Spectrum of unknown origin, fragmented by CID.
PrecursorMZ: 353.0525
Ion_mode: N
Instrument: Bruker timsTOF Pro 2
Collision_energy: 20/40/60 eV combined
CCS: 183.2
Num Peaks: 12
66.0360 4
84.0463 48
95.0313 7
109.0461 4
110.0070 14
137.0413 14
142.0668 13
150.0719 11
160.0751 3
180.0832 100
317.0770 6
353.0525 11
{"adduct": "[M-H]-", "formula": "C16H16ClFN2O2S", "smiles": "c1(F)ccccc1C1CN(C(=O)NCc2ccc(Cl)s2)CCO1"}
